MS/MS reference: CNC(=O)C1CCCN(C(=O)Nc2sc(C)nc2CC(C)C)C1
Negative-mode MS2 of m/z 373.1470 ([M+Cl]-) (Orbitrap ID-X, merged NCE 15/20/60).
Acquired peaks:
Mass,Relative
72.0447,0.22
141.1023,0.36
337.1692,1.00
